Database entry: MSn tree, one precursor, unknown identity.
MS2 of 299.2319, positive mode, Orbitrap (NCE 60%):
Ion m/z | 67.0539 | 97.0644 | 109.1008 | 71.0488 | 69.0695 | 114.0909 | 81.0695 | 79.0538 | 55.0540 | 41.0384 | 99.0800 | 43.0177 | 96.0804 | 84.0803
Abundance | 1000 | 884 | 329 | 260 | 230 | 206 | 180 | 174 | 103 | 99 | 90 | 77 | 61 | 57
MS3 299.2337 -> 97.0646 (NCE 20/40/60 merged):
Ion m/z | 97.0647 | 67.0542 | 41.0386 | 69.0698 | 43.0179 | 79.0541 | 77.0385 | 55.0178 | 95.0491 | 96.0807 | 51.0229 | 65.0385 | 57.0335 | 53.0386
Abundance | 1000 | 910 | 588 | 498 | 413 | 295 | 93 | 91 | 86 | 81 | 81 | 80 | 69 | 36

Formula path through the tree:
C16H31N2O3+ -(C10H22N2O2)-> C6H9O+
Q: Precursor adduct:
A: [M+H]+
Q: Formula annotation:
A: C16H30N2O3
Q: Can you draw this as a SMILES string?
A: CCC1(CC)C(NC(=O)C(N)C2CCOCC2)CC1OC
